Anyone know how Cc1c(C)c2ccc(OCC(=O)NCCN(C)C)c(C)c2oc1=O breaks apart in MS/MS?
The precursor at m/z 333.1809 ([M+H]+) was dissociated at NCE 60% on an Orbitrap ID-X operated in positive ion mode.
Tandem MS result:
30-100%: 85.0518. 5-30%: 44.0493, 58.0649, 71.0726, 72.0804, 86.0596, 161.0959, 189.0910, 217.0860. 0-5%: 46.0650, 56.0493, 57.0570, 72.0440.
